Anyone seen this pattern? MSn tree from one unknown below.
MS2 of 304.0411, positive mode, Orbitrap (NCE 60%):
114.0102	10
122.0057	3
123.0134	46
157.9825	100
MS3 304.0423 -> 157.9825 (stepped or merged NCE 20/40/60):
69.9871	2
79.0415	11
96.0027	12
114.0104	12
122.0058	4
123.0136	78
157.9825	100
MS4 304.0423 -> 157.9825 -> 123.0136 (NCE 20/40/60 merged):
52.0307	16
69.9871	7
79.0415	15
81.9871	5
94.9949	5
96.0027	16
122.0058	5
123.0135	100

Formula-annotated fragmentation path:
C13H11ClN5S+ -(C7H6N4)-> C6H5ClNS+ -(Cl)-> C6H5NS+
{"adduct": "[M+H]+", "formula": "C13H10ClN5S", "smiles": "Nc1ccc(Sc2nnnn2-c2ccccc2)c(Cl)c1"}
